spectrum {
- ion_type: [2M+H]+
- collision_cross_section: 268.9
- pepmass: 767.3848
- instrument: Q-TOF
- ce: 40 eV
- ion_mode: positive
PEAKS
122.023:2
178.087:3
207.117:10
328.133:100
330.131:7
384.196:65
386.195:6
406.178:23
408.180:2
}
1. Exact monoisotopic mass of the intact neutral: 383.1879
2. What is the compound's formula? C18H29N3O4S
3. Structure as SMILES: CC(C)COc1ncccc1C(=O)N1CCCC(CN(C)S(C)(=O)=O)C1
4. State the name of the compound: N-methyl-N-({1-[2-(2-methylpropoxy)pyridine-3-carbonyl]piperidin-3-yl}methyl)methanesulfonamide
